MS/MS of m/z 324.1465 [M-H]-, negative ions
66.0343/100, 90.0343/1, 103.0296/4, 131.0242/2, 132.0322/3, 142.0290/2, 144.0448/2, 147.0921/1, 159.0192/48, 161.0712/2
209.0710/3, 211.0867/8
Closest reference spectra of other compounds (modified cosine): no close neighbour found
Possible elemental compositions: C9H20F5N5O2 (+0.2 ppm), C17H19N5O2 (-0.3 ppm), C12H22F3N5S (-3.2 ppm), C16H23NO6 (+3.8 ppm), C14H20FN5O3 (-3.8 ppm); 15 CHNOPSFCl formulas within 5 ppm
From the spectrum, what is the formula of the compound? C17H19N5O2
Fragmentation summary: 66.0343 C4H4N-
Which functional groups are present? amide; benzene ring
Structure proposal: c1cc(NC(=O)CCn2cccc2)cc2c(=O)n(C(C)C)nnc12
MS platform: Orbitrap ID-X
Which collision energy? 60% (normalized)
